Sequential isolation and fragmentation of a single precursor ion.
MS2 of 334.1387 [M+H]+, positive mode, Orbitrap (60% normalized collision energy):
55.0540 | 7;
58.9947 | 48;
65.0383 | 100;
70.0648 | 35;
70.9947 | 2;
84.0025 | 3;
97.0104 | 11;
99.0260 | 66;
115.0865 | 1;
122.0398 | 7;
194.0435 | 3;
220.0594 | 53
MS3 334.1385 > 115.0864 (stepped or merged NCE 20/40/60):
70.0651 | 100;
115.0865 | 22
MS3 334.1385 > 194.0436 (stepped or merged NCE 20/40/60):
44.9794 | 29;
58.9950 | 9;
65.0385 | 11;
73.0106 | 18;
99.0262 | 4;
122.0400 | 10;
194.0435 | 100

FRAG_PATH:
C17H21FN3OS+ -(C12H10FNS)-> C5H11N2O+
C17H21FN3OS+ -(C7H12N2O)-> C10H9FNS+
Formula	C17H20FN3OS
Smiles	Cc1nc(-c2ccc(F)cc2)sc1C(C)NC(=O)C1CCCN1
